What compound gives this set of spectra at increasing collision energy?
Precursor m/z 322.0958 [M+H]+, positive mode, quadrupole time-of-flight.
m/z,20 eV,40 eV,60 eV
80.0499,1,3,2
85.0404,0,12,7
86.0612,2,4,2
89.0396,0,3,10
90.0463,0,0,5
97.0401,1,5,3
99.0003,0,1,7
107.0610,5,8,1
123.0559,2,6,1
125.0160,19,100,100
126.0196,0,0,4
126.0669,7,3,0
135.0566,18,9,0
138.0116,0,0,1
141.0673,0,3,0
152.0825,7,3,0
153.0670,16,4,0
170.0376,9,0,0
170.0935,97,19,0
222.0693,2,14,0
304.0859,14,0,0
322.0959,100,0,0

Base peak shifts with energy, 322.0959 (C15H17ClN3O3+) first, then 125.0160 (C7H6Cl+) at the top of the ramp.
formula	C15H16ClN3O3
smiles	O=C(Cc1cccc(Cl)c1)NC1COCC1Oc1cn[nH]c1
